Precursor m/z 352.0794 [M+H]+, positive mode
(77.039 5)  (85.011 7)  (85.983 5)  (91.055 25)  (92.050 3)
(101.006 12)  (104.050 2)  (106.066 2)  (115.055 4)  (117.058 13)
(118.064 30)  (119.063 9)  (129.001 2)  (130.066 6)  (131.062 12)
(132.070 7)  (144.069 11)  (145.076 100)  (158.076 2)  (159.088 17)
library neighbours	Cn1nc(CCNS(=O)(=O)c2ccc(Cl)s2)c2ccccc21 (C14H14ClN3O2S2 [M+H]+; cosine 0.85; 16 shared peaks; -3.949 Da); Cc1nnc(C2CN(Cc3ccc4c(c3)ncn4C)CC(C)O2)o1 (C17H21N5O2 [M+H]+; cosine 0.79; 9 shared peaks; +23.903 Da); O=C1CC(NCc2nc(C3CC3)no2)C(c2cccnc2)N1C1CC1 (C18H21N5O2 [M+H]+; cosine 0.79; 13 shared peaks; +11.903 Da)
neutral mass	351.0711
formula	C15H17N3O3S2
smiles	COc1ccsc1S(=O)(=O)NCCc1nn(C)c2ccccc12
instrument	Bruker timsTOF Pro 2
collision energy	60 eV
ccs	177.6
